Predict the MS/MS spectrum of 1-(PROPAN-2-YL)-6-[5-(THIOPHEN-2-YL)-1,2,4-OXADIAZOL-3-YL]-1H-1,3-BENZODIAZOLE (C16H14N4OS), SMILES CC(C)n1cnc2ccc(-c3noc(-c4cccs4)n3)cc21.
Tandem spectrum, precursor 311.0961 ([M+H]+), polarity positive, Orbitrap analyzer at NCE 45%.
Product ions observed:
tall, over 30%: 269.0493 110.9899. medium, 5 to 30%: 160.0506. short, up to 5%: 159.0666 144.0558 226.0436.
